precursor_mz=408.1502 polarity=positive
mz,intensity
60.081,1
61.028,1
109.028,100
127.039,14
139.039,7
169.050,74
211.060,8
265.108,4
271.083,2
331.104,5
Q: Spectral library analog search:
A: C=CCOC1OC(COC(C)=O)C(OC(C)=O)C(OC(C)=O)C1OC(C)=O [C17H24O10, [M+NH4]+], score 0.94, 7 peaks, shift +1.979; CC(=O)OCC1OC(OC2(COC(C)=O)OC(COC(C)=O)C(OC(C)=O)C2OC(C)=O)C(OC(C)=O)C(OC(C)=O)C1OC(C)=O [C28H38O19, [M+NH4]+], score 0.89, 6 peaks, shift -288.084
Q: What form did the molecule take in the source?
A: [M+NH4]+
Q: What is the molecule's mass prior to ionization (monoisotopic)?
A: 390.1162
Q: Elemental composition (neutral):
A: C16H22O11
Q: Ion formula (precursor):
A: C16H26NO11+
Q: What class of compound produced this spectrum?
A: Organic acids and derivatives / Carboxylic acids and derivatives
Q: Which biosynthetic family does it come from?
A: Carbohydrates; Saccharides; Disaccharides
Q: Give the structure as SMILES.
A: CC(=O)OCC1OC(OC(C)=O)C(OC(C)=O)C(OC(C)=O)C1OC(C)=O
Q: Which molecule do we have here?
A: beta-D-Glucose pentaacetate
Q: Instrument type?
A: Orbitrap ID-X
Q: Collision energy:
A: NCE 20
